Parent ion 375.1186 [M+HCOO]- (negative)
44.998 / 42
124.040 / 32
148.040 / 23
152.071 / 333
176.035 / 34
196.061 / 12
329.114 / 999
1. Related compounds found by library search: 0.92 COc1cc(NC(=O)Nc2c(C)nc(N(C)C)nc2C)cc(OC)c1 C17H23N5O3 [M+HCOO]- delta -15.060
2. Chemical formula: C17H18N2O5
3. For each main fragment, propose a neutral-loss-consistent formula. 329.114 C17H17N2O5-; 176.035 C9H6NO3-; 152.071 C8H10NO2-; 124.040 C6H6NO2-; 44.998 CHO2-
4. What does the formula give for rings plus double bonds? 10
5. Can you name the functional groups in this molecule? amide, benzene ring, pyridine
6. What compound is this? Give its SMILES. CCOc1cn(C)c(C(=O)NCc2ccc3c(c2)OCO3)cc1=O
7. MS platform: Orbitrap ID-X
8. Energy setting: NCE 20
